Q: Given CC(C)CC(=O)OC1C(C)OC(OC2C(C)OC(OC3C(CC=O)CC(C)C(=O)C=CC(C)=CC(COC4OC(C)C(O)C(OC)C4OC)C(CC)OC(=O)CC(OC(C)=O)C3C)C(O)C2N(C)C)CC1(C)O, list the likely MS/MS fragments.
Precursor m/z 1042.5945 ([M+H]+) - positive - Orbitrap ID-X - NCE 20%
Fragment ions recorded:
mz,intensity,formula
229.1443,42,C12H21O4+
174.1128,87,
132.1020,7,
127.0755,4,C7H11O2+
109.0647,100,C7H9O+
83.0489,6,C5H7O+
